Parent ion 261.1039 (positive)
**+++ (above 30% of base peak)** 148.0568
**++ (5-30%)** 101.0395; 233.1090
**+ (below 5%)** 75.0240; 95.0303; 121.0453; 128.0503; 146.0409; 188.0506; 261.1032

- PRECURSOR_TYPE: [M+H-NH3]+
- Neutral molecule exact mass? 277.1227
- Formula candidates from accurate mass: C14H16FN3O2 (+1.9 ppm), C12H21FNO3P (-4.1 ppm), C13H21ClFNO2 (-4.7 ppm); 17 CHNOPSFCl formulas within 10 ppm
- Predicted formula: C14H16FN3O2
- Canonical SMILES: CCN(CC(N)=O)C(=O)Cc1c[nH]c2ccc(F)cc12
- Which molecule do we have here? 2-[N-ethyl-2-(5-fluoro-1H-indol-3-yl)acetamido]acetamide
- Instrument: Bruker timsTOF Pro 2
- Which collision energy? 20/40/60 eV combined
- Collision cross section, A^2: 156.6
